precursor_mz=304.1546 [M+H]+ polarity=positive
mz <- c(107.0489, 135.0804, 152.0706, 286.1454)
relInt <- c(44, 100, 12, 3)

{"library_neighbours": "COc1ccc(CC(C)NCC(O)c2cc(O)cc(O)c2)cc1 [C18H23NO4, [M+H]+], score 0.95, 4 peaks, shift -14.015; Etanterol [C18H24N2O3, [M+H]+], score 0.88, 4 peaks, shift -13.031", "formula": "C17H21NO4", "fragments": "152.0706 C8H10NO2+, 135.0804 C9H11O+, 107.0489 C7H7O+", "class": "Benzene and substituted derivatives / Phenethylamines", "name": "fenoterol", "smiles": "CC(Cc1ccc(O)cc1)NCC(O)c1cc(O)cc(O)c1", "instrument": "Orbitrap ID-X", "collision_energy": "NCE 30%"}
